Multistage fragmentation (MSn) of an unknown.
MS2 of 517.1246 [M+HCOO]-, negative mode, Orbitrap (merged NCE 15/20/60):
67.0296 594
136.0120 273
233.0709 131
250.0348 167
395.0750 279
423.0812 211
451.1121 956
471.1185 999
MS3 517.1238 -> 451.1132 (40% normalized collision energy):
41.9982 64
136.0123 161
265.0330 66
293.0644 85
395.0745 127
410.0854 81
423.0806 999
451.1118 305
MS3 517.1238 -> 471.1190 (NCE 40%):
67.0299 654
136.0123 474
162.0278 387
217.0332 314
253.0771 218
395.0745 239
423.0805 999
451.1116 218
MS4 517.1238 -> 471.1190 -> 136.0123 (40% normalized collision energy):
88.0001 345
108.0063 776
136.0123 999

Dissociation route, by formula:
C23H17F4N6O4- -(CH3FO2)-> C22H14F3N6O2-
C23H17F4N6O4- -(CH2O2)-> C22H15F4N6O2- -(C19H14FN3O2)-> C3HF3N3-
FORMULA	C22H16F4N6O2
NAME	Fluzoparib
SMILES	O=C(c1cc(Cc2n[nH]c(=O)c3ccccc23)ccc1F)N1CCn2nc(C(F)(F)F)nc2C1
